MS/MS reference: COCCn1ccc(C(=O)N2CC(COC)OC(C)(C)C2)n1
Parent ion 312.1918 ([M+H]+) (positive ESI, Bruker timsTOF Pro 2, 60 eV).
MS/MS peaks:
- +++ above 30% of base peak: 95.025 [C4H3N2O+] / 153.067 [C7H9N2O2+]
- ++ 5-30%: 93.045 [C5H5N2+] / 109.040 [C5H5N2O+] / 121.040 [C6H5N2O+]
- + below 5%: 84.081 [C5H10N+]
